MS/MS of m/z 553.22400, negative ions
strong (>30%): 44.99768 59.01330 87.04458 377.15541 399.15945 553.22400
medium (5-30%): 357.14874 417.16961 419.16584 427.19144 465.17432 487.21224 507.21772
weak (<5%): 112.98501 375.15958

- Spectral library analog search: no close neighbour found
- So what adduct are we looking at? [M+HCOO]-
- What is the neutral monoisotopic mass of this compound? 508.2273
- Possible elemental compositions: C19H42Cl2N4O5S (+1.0 ppm), C22H35ClF2N4O5 (-1.2 ppm), C16H38FN6O7PS (+2.7 ppm), C27H34F2O7 (-2.9 ppm); 156 CHNOPSFCl formulas within 5 ppm
- MolecularFormula: C27H34F2O7
- Can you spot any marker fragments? 59.01330 = acetate or sugar cross-ring ion
- Output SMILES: O(CC(=O)C1(OC(=O)CCC)CCC2C3CC(F)C4=CC(=O)C=CC4(C)C3(F)C(O)CC21C)C(C)=O
- Identify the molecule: difluprednate
- Instrument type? Orbitrap ID-X
- Collision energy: 20% (normalized)
